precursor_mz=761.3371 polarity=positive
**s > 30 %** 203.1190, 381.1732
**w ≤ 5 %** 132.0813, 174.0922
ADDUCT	[2M+H]+
FORMULA	C21H21FN4O2
SMILES	CC(=O)Nc1cccc2c1CCN(Cc1nc(-c3ccc(F)c(C)c3)no1)C2
INSTRUMENT	Bruker timsTOF Pro 2
COLLISION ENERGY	20/40/60 eV combined
CCS	265.9
